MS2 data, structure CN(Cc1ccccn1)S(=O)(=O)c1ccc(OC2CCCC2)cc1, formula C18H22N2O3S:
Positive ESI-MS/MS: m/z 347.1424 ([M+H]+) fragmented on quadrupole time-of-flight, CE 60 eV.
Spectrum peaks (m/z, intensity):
STRONG [> 30 %]: 92.0500 [C6H6N+],93.0339 [C6H5O+],93.0572 [C6H7N+],109.0288. MEDIUM [5–30 %]: 94.0653 [C6H8N+],121.0397,121.0768 [C7H9N2+],141.0009 [C6H5O2S+].
CCS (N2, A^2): 188.7
